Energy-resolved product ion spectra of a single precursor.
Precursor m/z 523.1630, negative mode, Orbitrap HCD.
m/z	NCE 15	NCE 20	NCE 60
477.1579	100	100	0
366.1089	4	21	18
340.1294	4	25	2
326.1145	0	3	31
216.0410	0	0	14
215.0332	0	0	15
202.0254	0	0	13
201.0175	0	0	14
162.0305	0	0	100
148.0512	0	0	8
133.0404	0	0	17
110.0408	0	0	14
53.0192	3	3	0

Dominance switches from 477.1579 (C25H22FN4O5-) to 162.0305 (C7H4N3O2-) across the collision energy range.
- Which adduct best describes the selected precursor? [M+HCOO]-
- Which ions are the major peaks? 477.1579 C25H22FN4O5-; 366.1089 C19H16N3O5-; 340.1294 C18H18N3O4-; 326.1145 C17H16N3O4-; 216.0410 C10H6N3O3-; 202.0254 C9H4N3O3-; 162.0305 C7H4N3O2-; 110.0408 C6H5FN-
- Empirical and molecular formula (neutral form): C25H23FN4O5
- Propose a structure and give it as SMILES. COc1cc(CCn2c(=O)c3ncccc3n(CC(=O)Nc3ccc(F)cc3)c2=O)ccc1OC
